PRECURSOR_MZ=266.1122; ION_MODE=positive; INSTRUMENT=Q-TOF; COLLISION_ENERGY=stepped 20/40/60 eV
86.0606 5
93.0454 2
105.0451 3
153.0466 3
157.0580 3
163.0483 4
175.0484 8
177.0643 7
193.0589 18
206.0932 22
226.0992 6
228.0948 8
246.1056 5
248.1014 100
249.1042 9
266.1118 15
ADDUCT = [M+H]+
CANDIDATE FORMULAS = C11H18F2NO2P (+2.3 ppm), C10H14F3N3O2 (+4.2 ppm), C10H17F2N3OS (-4.2 ppm), C8H19N5OS2 (+6.9 ppm), C9H16FN3O5 (-9.3 ppm); 15 CHNOPSFCl formulas within 10 ppm
FORMULA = C10H14F3N3O2
NEUTRAL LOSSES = H2O (water) to 248.1014
SMILES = CCNC(=O)Cn1cc(CCO)c(C(F)(F)F)n1
